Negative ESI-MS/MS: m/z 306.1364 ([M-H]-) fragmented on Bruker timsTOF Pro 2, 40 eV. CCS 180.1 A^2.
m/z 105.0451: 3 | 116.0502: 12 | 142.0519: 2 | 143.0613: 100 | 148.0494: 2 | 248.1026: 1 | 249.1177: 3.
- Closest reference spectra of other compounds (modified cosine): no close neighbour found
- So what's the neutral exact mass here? 307.1433
- Formula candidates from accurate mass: C17H17N5O (+1.2 ppm), C12H17F4N5 (+5.4 ppm), C14H23F2NO2S (+6.3 ppm); 25 CHNOPSFCl formulas within 10 ppm
- Elemental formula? C17H17N5O
- What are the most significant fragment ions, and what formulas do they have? 143.0613 C9H7N2-
- SMILES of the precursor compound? CNC(=O)c1cccnc1NCc1ccc(-n2cccn2)cc1
- Record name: N-methyl-2-({[4-(1H-pyrazol-1-yl)phenyl]methyl}amino)pyridine-3-carboxamide
